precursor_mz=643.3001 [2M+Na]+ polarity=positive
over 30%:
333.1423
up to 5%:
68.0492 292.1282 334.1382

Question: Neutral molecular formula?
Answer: C16H18N6O
Question: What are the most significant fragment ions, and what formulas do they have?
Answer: 333.1423 C16H18N6NaO+
Question: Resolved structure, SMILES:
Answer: Cc1cc(C)n(C2CN(Cc3nc(-c4cccnc4)no3)C2)n1
Question: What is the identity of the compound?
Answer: 3-(5-{[3-(3,5-dimethyl-1H-pyrazol-1-yl)azetidin-1-yl]methyl}-1,2,4-oxadiazol-3-yl)pyridine
Question: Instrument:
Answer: Bruker timsTOF Pro 2
Question: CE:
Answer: stepped 20/40 eV
Question: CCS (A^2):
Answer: 237.9
